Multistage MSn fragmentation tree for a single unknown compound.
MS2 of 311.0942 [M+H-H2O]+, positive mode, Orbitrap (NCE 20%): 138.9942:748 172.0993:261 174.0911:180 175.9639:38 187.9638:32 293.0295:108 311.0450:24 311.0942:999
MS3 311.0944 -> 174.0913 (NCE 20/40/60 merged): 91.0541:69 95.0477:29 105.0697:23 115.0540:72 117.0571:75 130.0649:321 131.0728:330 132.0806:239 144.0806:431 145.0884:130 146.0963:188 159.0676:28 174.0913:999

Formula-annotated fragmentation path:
C18H16ClN2O+ -(C7H4ClN)-> C11H12NO+
State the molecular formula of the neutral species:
C18H17ClN2O2
Report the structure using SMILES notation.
Cn1cc(C(O)CNC(=O)c2cccc(Cl)c2)c2ccccc21
